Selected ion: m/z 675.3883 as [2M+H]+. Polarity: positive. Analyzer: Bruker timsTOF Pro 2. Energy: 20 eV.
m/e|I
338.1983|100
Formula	C19H23N5O
Rdbe	11
